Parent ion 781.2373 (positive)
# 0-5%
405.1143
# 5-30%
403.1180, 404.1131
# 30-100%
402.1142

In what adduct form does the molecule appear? [2M+Na]+. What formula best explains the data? C22H21NO3S. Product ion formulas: 402.1142 C22H21NNaO3S+. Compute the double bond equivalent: 13. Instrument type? Bruker timsTOF Pro 2. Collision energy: 40 eV. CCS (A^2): 277.0.
